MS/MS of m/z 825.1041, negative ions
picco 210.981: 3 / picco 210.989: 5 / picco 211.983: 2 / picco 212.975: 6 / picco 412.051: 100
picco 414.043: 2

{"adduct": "[2M-H]-", "formula": "C18H13Cl2N7O", "precursor_ion": "C36H25Cl4N14O2-", "instrument": "Bruker timsTOF Pro 2", "collision_energy": "20/40/60 eV combined", "ccs": "264.5"}
